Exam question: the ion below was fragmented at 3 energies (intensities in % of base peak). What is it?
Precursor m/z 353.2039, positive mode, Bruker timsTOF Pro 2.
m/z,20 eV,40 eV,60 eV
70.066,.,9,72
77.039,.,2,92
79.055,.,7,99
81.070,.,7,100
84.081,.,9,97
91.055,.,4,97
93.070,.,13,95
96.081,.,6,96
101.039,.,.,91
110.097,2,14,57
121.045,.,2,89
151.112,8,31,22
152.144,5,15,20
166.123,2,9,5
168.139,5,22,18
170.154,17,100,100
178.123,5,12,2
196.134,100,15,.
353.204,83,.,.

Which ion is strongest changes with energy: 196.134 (C11H18NO2+) at the low end, 81.070 (C6H9+) at the high end.
ADDUCT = [M+H]+
FRAGMENTS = 196.134 C11H18NO2+, 178.123 C11H16NO+, 170.154 C10H20NO+, 168.139 C10H18NO+, 152.144 C10H18N+, 121.045 C8H6F+, 110.097 C7H12N+, 101.039 C8H5+
FORMULA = C19H26F2N2O2
SMILES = c1cc(F)c(CCNC(=O)N2CCCC(C3CCCCO3)C2)cc1F
NAME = N-[2-(2,5-difluorophenyl)ethyl]-3-(oxan-2-yl)piperidine-1-carboxamide
